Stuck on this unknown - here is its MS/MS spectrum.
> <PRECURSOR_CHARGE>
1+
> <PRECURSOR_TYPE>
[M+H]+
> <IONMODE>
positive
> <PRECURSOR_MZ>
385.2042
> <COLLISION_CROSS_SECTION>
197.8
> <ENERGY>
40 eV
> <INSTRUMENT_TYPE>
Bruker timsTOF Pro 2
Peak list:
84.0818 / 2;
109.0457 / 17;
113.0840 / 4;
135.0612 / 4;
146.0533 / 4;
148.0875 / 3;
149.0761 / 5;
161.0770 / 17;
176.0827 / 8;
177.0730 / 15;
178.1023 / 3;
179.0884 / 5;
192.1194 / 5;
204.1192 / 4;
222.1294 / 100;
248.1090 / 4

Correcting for [M+H]+, the parent compound comes out at 385.2042 - 1.0073 = 384.1969 Da.
Formula: C21H25FN4O2, +2.0 ppm, RDBE 11 (one of 68 candidates at 10 ppm).
Product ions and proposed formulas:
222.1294 C13H17FNO+, loss of C8H9N3O
177.0730 C11H10FO+, loss of C10H16N4O
161.0770 C11H10F+, loss of C10H16N4O2
149.0761 C10H10F+, loss of C11H16N4O2
109.0457 C7H6F+, loss of C14H20N4O2; fluorobenzyl
Fragment-to-structure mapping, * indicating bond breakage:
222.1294 *CN1CCC(CO)(Cc2ccc(F)cc2)C1
109.0457 *Cc1ccc(F)cc1
What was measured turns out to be Cc1c(-c2cc(CN3CCC(CO)(Cc4ccc(F)cc4)C3)on2)cnn1C, i.e. C21H25FN4O2.
